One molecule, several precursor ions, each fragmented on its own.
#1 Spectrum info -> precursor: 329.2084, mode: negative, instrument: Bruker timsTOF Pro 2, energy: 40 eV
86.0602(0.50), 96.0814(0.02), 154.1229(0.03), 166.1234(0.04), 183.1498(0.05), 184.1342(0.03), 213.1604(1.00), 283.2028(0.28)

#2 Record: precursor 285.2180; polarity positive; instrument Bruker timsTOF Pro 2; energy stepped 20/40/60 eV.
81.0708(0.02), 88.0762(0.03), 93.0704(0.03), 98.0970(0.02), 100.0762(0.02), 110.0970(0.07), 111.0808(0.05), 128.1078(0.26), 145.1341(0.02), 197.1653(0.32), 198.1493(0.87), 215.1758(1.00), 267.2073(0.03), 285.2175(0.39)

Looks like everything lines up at 284.2102 from 329.2084 as [M+HCOO]-, 284.2107 from 285.2180 as [M+H]+ neutral.
formula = C15H28N2O3
fragments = from the [M+H]+ precursor, 215.1758 C11H23N2O2+; 198.1493 C11H20NO2+; 197.1653 C11H21N2O+; 128.1078 C7H14NO+; 110.0970 C7H12N+
smiles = CCCC(=O)NCC1(CNC(=O)CCC)CCOCC1
